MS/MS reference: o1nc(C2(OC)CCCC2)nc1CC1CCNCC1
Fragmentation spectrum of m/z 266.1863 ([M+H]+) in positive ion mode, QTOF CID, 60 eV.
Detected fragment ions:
67.042 3 C4H5N+
67.055 3 C5H7+
80.050 18
82.066 100 C5H8N+
83.050 6 C5H7O+
98.097 3 C6H12N+
99.081 6 C6H11O+
109.077 5 C6H9N2+
